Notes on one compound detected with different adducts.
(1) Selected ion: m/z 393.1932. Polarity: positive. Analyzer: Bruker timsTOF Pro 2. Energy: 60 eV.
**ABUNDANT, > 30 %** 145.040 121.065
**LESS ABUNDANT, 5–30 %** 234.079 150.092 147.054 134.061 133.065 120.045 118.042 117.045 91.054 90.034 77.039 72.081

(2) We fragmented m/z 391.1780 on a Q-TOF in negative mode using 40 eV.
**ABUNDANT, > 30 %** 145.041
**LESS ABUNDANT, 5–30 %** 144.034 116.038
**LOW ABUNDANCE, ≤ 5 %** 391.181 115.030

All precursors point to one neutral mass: 392.1859 from 393.1932 as [M+H]+, 392.1853 from 391.1780 as [M-H]-.
formula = C22H24N4O3
fragments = from the [M-H]- precursor, 145.041 C8H5N2O-, 144.034 C8H4N2O-, 116.038 C7H4N2-, 115.030 C7H3N2-
smiles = COc1ccc(C(CNC(=O)c2nc3ccccc3c(=O)[nH]2)N2CCCC2)cc1
